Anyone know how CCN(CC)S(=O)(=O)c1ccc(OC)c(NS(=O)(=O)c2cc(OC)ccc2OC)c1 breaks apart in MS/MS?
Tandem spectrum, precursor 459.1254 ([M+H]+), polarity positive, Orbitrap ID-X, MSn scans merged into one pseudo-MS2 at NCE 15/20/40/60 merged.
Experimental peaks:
<Mz>72.081 80.049 94.065 95.049 108.044 120.044 121.052 122.060 123.068 136.075 137.060 140.070 186.022 258.103 272.095 459.125</Mz>
<rel_int>93 14 51 38 31 40 87 39 18 100 17 40 49 56 20 32</rel_int>
<label>"C4H10N+" "" "C6H8N+" "C6H7O+" "" "C7H6NO+" "C7H7NO+" "C7H8NO+" "C7H9NO+" "" "C8H9O2+" "" "C7H8NO3S+" "C11H18N2O3S+" "" "C19H27N2O7S2+"</label>
